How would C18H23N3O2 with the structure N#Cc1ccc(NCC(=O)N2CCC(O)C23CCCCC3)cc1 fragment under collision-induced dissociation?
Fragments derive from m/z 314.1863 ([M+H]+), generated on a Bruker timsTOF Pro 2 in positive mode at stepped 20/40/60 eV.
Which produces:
{77.039, 13}; {79.055, 19}; {93.070, 24}; {104.050, 9}; {121.102, 72}; {131.061, 100}; {138.128, 12}; {139.112, 11}; {156.139, 15}; {176.083, 31}; {296.177, 17}; {314.187, 18}
Ion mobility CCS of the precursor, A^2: 181.8
